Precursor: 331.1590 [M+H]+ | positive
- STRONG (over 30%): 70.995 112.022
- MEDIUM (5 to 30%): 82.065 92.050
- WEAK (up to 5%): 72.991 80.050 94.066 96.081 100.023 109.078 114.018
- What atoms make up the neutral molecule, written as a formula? C17H22N4OS
- Connectivity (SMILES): Cc1nc(CN2CCC(C(=O)NCc3cccnc3)CC2)cs1
- MS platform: Bruker timsTOF Pro 2
- Energy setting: 60 eV
- CCS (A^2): 178.5
